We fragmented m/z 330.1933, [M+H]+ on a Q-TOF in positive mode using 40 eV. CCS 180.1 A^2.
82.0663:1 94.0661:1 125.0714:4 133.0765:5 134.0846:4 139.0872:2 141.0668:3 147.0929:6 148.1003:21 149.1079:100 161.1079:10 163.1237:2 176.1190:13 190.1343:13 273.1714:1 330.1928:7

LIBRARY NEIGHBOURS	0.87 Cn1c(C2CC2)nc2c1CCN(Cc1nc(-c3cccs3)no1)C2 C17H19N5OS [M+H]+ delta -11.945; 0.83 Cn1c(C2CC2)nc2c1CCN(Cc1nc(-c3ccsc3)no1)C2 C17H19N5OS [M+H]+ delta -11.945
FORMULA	C17H23N5O2
FRAGMENTS	190.1343 C11H16N3+, 176.1190 C10H14N3+, 161.1079 C10H13N2+, 149.1079 C9H13N2+, 148.1003 C9H12N2+, 147.0929 C9H11N2+, 134.0846 C8H10N2+, 133.0765 C8H9N2+
GROUPS	tertiary amine; imidazole; pyrimidine
SMILES	Cn1c(C2CC2)nc2c1CCN(Cc1cc(=O)n(C)c(=O)n1C)C2
